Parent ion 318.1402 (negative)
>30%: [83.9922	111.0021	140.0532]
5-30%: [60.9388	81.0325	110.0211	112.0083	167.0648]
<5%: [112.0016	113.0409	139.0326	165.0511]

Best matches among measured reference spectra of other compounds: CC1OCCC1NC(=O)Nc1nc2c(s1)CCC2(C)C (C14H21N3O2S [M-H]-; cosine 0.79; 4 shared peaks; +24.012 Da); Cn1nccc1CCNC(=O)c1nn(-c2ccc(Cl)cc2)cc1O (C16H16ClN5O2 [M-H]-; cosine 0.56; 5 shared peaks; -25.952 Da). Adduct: [M-H]-. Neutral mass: 319.1467. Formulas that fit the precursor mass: C15H21N5OS (+2.5 ppm), C9H23F2N5O3S (-4.7 ppm), C12H19F2N5O3 (+5.9 ppm); 31 CHNOPSFCl formulas within 10 ppm. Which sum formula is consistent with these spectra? C15H21N5OS. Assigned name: 1-{4,4-dimethyl-4H,5H,6H-cyclopenta[d][1,3]thiazol-2-yl}-3-[1-(propan-2-yl)-1H-pyrazol-3-yl]urea. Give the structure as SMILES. CC(C)n1ccc(NC(=O)Nc2nc3c(s2)CCC3(C)C)n1. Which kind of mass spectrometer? Bruker timsTOF Pro 2. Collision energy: 60 eV. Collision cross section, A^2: 190.5.
